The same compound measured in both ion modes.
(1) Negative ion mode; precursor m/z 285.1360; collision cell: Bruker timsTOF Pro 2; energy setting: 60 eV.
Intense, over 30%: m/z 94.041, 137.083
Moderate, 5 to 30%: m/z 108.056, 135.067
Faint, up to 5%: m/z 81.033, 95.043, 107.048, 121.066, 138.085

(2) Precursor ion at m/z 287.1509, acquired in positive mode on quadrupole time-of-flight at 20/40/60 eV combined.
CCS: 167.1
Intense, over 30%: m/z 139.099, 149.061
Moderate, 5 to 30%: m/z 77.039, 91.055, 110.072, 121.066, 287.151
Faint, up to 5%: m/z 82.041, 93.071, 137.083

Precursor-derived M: 286.1433 from 285.1360 as [M-H]-, 286.1436 from 287.1509 as [M+H]+.
FORMULA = C15H18N4O2
FRAGMENTS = from the [M-H]- precursor, 137.083 C6H9N4-, 135.067 C6H7N4-, 108.056 C5H6N3-, 107.048 C7H7O-, 94.041 C4H4N3-
SMILES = Cc1ccc(C(=O)N2CCC(c3nnc[nH]3)C2)c(O)c1C
